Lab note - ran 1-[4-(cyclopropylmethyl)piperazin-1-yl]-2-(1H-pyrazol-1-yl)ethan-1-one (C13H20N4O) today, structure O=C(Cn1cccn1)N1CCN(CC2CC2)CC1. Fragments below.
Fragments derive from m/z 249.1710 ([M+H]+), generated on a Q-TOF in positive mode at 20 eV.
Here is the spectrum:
87.092 / 7% [C4H11N2+]
109.040 / 4% [C5H5N2O+]
127.087 / 4% [C6H11N2O+]
135.092 / 12% [C8H11N2+]
141.139 / 9% [C8H17N2+]
152.082 / 7% [C7H10N3O+]
163.087 / 5% [C9H11N2O+]
195.124 / 34% [C9H15N4O+]
207.125 / 4% [C10H15N4O+]
249.171 / 100% [C13H21N4O+]
CCS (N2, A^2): 152.7
